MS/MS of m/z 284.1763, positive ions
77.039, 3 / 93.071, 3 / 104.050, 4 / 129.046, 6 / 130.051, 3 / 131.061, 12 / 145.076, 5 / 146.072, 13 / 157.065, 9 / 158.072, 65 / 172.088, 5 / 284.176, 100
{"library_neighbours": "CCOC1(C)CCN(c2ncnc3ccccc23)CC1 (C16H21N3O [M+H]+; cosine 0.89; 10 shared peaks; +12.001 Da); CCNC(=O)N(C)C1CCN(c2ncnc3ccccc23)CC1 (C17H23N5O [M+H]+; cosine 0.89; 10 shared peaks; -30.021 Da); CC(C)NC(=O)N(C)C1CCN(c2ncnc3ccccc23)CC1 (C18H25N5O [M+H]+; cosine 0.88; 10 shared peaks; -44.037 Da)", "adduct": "[M+H]+", "candidate_formulas": "C17H21N3O (+2.0 ppm), C14H22FN3O2 (-2.1 ppm), C9H25N5O3S (+4.3 ppm), C10H18FN9 (+7.4 ppm); 15 CHNOPSFCl formulas within 10 ppm", "formula": "C17H21N3O", "diagnostic_ions": "77.039 = phenyl", "groups": "alcohol; benzene ring; piperidine; pyrimidine", "smiles": "OC1CCN(c2ncnc3ccccc23)C2CCCCC12", "instrument": "Bruker timsTOF Pro 2", "collision_energy": "20/40/60 eV combined", "ccs": "166.8"}
